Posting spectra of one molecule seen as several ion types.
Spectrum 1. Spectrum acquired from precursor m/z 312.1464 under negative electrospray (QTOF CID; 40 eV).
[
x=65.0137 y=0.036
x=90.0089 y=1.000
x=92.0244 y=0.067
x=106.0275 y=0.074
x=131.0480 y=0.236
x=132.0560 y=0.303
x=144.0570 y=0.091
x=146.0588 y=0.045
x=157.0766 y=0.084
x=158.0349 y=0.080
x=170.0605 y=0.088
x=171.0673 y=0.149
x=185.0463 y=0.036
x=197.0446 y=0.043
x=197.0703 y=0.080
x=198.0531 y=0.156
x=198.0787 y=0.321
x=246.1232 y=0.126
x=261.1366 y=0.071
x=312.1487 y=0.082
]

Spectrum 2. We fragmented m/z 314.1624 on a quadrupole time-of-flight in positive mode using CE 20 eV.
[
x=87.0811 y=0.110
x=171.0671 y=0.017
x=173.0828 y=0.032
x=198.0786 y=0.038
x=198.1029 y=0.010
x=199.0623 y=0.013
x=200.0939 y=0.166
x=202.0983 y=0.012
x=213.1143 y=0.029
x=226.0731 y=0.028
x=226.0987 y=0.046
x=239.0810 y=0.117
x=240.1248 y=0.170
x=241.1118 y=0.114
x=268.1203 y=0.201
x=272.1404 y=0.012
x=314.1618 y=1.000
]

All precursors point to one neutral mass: 313.1537 from 312.1464 as [M-H]-, 313.1551 from 314.1624 as [M+H]+.
{"formula": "C16H19N5O2", "fragments": "from the [M+H]+ precursor, 268.1203 C14H14N5O+, 240.1248 C13H14N5+, 226.0987 C13H12N3O+, 200.0939 C10H10N5+, 87.0811 C5H11O+", "smiles": "CCOC(CC)C(=O)Nc1ccc(-n2ncc(C#N)c2N)cc1", "name": "N-[4-(5-amino-4-cyano-1H-pyrazol-1-yl)phenyl]-2-ethoxybutanamide"}
